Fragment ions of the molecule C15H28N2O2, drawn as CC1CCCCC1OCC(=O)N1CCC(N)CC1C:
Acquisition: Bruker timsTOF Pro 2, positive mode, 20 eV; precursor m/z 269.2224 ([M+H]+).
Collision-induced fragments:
DOMINANT, > 30 % at m/z 173.1293 [C8H17N2O2+].
INTERMEDIATE, 5–30 % at m/z 97.1016 [C7H13+], 98.0975 [C6H12N+], 156.1025 [C8H14NO2+], 269.2232 [C15H29N2O2+].
Ion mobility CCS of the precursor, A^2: 169.6
